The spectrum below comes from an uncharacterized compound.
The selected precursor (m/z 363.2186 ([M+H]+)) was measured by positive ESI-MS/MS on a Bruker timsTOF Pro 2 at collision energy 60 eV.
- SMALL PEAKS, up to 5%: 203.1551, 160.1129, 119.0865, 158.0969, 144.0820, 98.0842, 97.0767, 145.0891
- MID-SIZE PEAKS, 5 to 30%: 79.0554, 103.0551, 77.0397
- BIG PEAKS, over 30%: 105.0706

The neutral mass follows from [M+H]+ as 363.2186 - 1.0073 = 362.2113 Da.
Elemental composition C22H26N4O (+1.8 ppm, RDBE 12), picked from 37 formulas within 10 ppm.
The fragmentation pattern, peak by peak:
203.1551 C13H19N2+, loss of C9H8N2O
160.1129 C11H14N+, loss of C11H13N3O
105.0706 C8H9+, loss of C14H18N4O
103.0551 C8H7+, loss of C14H20N4O
79.0554 C6H7+, loss of C16H20N4O
77.0397 C6H5+, loss of C16H22N4O; phenyl
For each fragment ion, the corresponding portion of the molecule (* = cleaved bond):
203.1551 *CN1CCN(Cc2ccccc2C)CC1
105.0706 *Cc1ccccc1C
103.0551 *Cc1ccccc1C
79.0554 *c1ccccc1*
These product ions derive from Cc1ccccc1CN1CCN(CCc2nc3ccccc3c(=O)[nH]2)CC1, molecular formula C22H26N4O.
